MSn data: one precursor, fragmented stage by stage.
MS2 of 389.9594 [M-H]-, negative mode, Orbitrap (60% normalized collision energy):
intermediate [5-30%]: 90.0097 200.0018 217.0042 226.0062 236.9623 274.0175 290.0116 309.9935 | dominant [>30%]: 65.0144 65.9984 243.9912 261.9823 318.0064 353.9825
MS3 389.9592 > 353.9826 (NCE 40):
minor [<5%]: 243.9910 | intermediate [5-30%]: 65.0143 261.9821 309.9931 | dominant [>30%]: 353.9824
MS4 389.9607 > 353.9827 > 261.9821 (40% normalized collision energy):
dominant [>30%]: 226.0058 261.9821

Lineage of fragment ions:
C17H7Cl3N3O2- -(ClH)-> C17H6Cl2N3O2-
What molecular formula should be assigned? C17H8Cl3N3O2
Proposed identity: Ciliobrevin D
Q: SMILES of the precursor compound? O=c1[nH]c(C(C#N)=C(O)c2ccc(Cl)cc2Cl)nc2cc(Cl)ccc12
